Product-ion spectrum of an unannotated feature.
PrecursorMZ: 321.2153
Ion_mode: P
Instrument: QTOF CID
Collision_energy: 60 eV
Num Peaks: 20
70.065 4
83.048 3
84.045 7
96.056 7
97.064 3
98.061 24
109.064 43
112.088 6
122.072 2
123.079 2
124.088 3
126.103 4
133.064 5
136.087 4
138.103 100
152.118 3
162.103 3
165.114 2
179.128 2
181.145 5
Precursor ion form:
[M+H]+
Provide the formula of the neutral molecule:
C14H24N8O
What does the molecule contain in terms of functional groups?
tertiary amine; morpholine
Report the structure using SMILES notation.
CCCc1n[nH]c(C2CN(Cc3nnnn3CCC)CCO2)n1
Identified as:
4-[(1-propyl-1H-1,2,3,4-tetrazol-5-yl)methyl]-2-(3-propyl-1H-1,2,4-triazol-5-yl)morpholine
